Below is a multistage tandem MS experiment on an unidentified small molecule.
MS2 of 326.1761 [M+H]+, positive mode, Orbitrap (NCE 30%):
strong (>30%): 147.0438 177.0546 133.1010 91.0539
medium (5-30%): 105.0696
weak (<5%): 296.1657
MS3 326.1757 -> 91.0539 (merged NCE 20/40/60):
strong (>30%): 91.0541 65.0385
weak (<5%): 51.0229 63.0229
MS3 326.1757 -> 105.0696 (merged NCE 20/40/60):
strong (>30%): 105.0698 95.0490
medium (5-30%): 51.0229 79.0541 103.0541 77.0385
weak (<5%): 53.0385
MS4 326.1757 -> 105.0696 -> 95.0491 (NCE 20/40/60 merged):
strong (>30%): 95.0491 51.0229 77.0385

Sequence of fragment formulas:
C20H24NO3+ -(C13H17NO3)-> C7H7+
C20H24NO3+ -(C12H15NO3)-> C8H9+
1. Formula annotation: C20H23NO3
2. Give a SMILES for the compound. c1cc(CC)ccc1CCNC(=O)c1ccc(C2(O)COC2)cc1
